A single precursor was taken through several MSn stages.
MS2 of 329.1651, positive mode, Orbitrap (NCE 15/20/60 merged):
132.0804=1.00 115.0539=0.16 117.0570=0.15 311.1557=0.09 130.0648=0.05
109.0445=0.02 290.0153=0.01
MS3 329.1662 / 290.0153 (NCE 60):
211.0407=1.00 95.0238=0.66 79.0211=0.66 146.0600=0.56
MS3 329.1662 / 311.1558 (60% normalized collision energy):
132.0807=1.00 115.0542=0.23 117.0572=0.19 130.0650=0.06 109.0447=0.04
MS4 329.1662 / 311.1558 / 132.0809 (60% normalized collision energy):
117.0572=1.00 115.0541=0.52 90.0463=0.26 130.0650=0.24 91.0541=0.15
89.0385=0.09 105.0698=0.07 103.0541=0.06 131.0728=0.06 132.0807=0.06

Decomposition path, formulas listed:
C19H22FN2O2+, minus H2O gives C19H20FN2O+, minus C10H10FNO gives C9H10N+
{"adduct": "[M+H]+", "formula": "C19H21FN2O2", "smiles": "CC(Cc1ccccc1F)NC(=O)NC1Cc2ccccc2C1O"}
